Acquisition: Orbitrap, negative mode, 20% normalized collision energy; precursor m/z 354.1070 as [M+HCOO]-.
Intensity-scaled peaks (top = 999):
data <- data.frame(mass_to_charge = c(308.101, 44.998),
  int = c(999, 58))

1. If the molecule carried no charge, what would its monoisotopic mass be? 309.1089
2. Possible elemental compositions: C15H14F3N3O (-0.3 ppm), C10H20N3O6P (-0.6 ppm), C10H12FN9O2 (-3.2 ppm), C11H16N7O2P (-4.9 ppm); 20 CHNOPSFCl formulas within 5 ppm
3. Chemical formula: C15H14F3N3O
4. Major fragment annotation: 308.101 C15H13F3N3O-
5. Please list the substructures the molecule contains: amide; benzene ring; pyridine; trifluoromethyl
6. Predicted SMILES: O=C(CNc1ccc(C(F)(F)F)cn1)NCc1ccccc1
